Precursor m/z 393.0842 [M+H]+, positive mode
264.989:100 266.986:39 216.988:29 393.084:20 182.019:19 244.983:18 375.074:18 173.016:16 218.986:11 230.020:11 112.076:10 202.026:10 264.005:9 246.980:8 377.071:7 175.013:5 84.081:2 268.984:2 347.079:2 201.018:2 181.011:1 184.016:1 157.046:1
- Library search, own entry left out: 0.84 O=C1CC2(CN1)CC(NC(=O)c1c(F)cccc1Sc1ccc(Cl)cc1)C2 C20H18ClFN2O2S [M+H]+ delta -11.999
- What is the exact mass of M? 392.0762
- Possible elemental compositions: C19H18ClFN2O2S (+2.0 ppm), C24H15ClF2O (-2.6 ppm), C12H22Cl2N2O8 (+4.1 ppm), C12H14F6N4O2S (+7.0 ppm); 204 CHNOPSFCl formulas within 10 ppm
- Formula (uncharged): C19H18ClFN2O2S
- Annotate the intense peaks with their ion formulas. 375.074 C19H17ClFN2OS+, 264.989 C13H7ClFOS+, 264.005 C13H8ClFNS+, 112.076 C6H10NO+
- Any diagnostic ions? 84.081 = tetrahydropyridinium (piperidine type)
- Elucidated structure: CC1CCNC(=O)C1NC(=O)c1c(F)cccc1Sc1ccc(Cl)cc1
- Which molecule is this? 2-[(4-chlorophenyl)sulfanyl]-6-fluoro-N-(4-methyl-2-oxopiperidin-3-yl)benzamide
- Instrument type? Bruker timsTOF Pro 2
- Which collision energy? stepped 20/40/60 eV
- Collision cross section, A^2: 182.7
